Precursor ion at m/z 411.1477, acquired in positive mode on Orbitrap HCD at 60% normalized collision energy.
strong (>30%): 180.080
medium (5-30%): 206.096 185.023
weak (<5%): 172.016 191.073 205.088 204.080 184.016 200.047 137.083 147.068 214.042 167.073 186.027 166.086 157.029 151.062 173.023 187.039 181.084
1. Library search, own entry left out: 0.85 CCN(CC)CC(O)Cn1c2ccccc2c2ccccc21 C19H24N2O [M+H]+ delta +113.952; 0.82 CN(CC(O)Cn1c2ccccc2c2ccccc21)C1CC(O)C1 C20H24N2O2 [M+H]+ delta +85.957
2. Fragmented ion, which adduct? [M+H]+
3. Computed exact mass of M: 410.1397
4. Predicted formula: C23H23ClN2O3
5. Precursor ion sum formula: C23H24ClN2O3+
6. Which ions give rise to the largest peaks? 206.096 C15H12N+; 205.088 C15H11N+; 204.080 C15H10N+; 191.073 C14H9N+; 180.080 C13H10N+; 172.016 C7H7ClNO2+
7. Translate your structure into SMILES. COc1cc(NCC(O)Cn2c3ccccc3c3ccccc32)c(OC)cc1Cl
